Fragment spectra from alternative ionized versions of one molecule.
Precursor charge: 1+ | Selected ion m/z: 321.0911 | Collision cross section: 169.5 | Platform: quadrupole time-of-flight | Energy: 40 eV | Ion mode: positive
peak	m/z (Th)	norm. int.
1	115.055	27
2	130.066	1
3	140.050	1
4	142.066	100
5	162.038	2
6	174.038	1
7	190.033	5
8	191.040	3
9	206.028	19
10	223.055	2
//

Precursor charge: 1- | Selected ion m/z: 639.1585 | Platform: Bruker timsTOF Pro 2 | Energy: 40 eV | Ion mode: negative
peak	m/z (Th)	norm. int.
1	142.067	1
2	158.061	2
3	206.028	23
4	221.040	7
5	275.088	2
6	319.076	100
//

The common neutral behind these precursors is 320.0838 from 321.0911 as [M+H]+, 320.0829 from 639.1585 as [2M-H]-.
Formula: C15H16N2O4S
Fragments: from the [M+H]+ precursor, 206.028 C10H8NO2S+, 190.033 C10H8NOS+, 142.066 C10H8N+
Smiles: Cc1cnc2c(S(=O)(=O)NC3CC(C(=O)O)C3)cccc2c1
